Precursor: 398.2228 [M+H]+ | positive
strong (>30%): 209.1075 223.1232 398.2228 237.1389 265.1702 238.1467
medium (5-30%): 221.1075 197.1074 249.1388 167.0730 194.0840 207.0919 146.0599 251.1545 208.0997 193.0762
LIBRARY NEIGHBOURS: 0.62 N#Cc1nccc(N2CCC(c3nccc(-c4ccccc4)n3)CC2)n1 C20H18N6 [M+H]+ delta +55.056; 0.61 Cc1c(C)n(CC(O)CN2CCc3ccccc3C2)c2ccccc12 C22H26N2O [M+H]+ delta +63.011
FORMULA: C26H27N3O
NAME: STAT5-IN-2
SMILES: N1(CCOc2ccc3[nH]ccc3c2)CCC(C)(C)c2cc(-c3cccnc3)ccc21
INSTRUMENT: Orbitrap ID-X, MSn scans merged into one pseudo-MS2
COLLISION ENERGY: stepped or merged NCE 20/40/45/60
